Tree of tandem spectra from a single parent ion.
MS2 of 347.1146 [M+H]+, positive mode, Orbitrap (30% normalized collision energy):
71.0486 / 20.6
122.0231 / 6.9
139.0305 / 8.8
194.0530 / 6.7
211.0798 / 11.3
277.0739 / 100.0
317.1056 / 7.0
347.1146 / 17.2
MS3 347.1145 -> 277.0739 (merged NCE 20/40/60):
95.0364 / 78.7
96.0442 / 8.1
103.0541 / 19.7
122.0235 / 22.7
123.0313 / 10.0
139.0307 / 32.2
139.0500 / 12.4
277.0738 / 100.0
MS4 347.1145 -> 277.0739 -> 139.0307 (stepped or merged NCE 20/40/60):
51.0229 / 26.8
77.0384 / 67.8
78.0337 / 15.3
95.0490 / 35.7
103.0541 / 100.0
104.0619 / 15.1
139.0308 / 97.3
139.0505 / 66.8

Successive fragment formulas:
C18H20ClN2O3+ -(C4H6O)-> C14H14ClN2O2+ -(C6H6N2O2)-> C8H8Cl+
Formula	C18H19ClN2O3
Smiles	O=C(NCCc1ccc(Cl)cc1)c1ccnc(OC2CCOC2)c1
